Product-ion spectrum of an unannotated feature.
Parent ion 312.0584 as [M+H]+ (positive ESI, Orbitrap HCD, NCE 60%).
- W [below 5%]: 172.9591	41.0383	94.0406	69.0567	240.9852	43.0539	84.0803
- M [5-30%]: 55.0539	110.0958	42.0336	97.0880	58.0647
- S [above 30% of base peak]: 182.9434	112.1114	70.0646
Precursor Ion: C14H19BrNO2+
Fragments: 182.9434 C7H4BrO+; 112.1114 C7H14N+; 110.0958 C7H12N+; 70.0646 C4H8N+; 55.0539 C4H7+
Formula: C14H18BrNO2
Rdbe: 6
Groups: ester; tertiary amine; benzene ring; pyrrolidine; aryl bromide
Smiles: CC(CN1CCCC1)OC(=O)c1ccc(Br)cc1
Name: 1-methyl-2-(1-pyrrolidinyl)ethyl 4-bromobenzoate
